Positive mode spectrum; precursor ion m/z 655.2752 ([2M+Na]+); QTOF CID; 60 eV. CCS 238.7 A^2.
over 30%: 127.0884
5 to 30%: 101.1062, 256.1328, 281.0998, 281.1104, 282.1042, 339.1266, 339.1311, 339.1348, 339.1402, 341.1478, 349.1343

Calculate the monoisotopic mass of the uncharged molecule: 316.1423. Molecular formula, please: C17H20N2O4. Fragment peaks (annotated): 339.1311 C17H20N2NaO4+, 256.1328 C16H18NO2+. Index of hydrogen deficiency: 9. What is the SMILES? C(=O)(c1oc2c(OC)cc(C)cc2c1C)N1CC(=O)NC(C)C1. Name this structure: 4-(7-methoxy-3,5-dimethyl-1-benzofuran-2-carbonyl)-6-methylpiperazin-2-one.
